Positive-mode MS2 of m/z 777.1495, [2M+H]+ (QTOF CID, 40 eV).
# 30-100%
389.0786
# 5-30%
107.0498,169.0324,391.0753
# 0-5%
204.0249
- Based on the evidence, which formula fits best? C16H15F3N2O4S
- Functional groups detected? amide, sulfone, benzene ring, pyridine, trifluoromethyl
- Connectivity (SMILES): CS(=O)(=O)c1ccc(CNC(=O)c2cccc(OCC(F)(F)F)n2)cc1
